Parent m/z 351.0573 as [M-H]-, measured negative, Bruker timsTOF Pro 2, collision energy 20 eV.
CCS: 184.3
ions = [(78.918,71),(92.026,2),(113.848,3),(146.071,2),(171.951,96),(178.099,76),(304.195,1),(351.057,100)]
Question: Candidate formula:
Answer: C13H17BrN6O
Question: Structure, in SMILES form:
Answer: N1(c2ncncc2Br)CCCCC1c1nc(COC)n[nH]1
